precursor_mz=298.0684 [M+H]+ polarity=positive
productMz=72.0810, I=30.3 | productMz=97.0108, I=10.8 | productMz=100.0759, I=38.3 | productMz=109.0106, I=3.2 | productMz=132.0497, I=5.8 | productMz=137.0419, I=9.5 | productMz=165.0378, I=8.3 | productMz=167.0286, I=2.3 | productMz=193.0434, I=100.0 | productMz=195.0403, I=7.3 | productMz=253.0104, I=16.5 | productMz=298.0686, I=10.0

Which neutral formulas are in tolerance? C10H9F2N7S (+1.0 ppm), C12H15N3O2S2 (+1.9 ppm), C9H8FN7O4 (-3.6 ppm), C9H13F6NOS (-3.6 ppm), C7H15F4N3OS2 (+6.2 ppm); 52 CHNOPSFCl formulas within 10 ppm. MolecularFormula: C12H15N3O2S2. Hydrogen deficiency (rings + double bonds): 7. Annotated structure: CC(Sc1nnc(Cc2cccs2)o1)C(=O)N(C)C. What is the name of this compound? N,N-dimethyl-2-({5-[(thiophen-2-yl)methyl]-1,3,4-oxadiazol-2-yl}sulfanyl)propanamide. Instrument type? Bruker timsTOF Pro 2. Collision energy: 20 eV. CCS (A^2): 167.1.
